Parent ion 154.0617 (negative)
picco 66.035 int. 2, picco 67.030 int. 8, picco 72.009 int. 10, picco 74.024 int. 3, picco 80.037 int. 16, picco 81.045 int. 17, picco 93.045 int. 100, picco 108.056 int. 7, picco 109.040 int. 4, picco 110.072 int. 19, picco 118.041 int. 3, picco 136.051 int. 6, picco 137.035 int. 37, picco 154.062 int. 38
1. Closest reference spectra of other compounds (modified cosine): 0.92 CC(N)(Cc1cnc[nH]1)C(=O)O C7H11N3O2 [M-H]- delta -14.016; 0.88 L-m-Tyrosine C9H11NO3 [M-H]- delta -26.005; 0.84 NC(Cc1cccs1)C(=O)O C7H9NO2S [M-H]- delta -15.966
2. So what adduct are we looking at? [M-H]-
3. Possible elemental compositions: C6H9N3O2 (-3.2 ppm)
4. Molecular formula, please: C6H9N3O2
5. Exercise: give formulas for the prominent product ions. 137.035 C6H5N2O2-; 110.072 C5H8N3-; 93.045 C5H5N2-
6. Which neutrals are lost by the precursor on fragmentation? H3N (ammonia) to 137.035; CO2 (carbon dioxide) to 110.072
7. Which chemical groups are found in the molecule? carboxylic acid; primary amine; imidazole
8. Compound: L-histidine
9. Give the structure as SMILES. NC(Cc1cnc[nH]1)C(=O)O
10. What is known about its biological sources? Caenorhabditis elegans, Phaseolus vulgaris and others
11. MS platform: Orbitrap ID-X
12. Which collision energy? 30% (normalized)
